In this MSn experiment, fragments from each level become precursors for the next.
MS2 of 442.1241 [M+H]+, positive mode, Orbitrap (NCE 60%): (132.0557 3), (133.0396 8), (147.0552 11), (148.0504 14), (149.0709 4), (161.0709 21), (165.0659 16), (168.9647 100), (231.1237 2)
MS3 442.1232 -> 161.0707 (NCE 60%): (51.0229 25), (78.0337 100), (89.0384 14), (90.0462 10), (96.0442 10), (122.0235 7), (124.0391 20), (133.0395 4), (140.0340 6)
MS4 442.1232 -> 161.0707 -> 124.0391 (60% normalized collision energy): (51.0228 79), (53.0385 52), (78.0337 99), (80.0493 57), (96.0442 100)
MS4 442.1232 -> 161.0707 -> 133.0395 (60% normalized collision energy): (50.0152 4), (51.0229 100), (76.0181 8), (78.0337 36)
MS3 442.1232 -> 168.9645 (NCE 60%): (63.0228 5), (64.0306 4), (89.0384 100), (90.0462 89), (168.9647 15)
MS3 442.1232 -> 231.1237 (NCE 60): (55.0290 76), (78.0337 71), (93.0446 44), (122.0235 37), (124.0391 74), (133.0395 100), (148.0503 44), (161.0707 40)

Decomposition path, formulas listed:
C21H25BrN5O+ -(C14H19N5O)-> C7H6Br+
C21H25BrN5O+ -(C9H10BrN)-> C12H15N4O+
1. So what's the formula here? C21H24BrN5O
2. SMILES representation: CCc1noc(-c2cccnc2N2CCCN(Cc3ccc(Br)cc3)CC2)n1
3. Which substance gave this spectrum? 1-[(4-BROMOPHENYL)METHYL]-4-[3-(3-ETHYL-1,2,4-OXADIAZOL-5-YL)PYRIDIN-2-YL]-1,4-DIAZEPANE
